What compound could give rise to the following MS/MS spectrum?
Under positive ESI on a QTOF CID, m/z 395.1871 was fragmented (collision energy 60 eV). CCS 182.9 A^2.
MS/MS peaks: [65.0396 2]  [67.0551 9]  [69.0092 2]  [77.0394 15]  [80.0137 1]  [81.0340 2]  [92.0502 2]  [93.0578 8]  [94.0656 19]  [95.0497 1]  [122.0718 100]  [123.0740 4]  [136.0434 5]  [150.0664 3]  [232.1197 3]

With [M+H]+ as the ion type, we get M = 395.1871 - 1.0073 = 394.1798.
95 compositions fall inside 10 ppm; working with C17H26N6O3S (+2.8 ppm; RDBE 8).
Formulas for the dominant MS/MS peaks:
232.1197 C11H14N5O+, loss of C6H13NO2S
150.0664 C7H8N3O+, loss of C10H19N3O2S
136.0434 C4H10NO2S+, loss of C13H17N5O
122.0718 C6H8N3+, loss of C11H19N3O3S
67.0551 C5H7+, loss of C12H20N6O3S
Substructure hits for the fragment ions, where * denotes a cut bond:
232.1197 *n1nnc2c1CC(c1nc(C(*)(C)C)no1)CC2
136.0434 *C(C)(C)NS(C)(=O)=O
122.0718 *C1CCc2nnn(*)c2C1
67.0551 *C1CCCC1
Verdict: CC(C)(NS(C)(=O)=O)c1noc(C2CCc3nnn(C4CCCC4)c3C2)n1 (formula C17H26N6O3S).
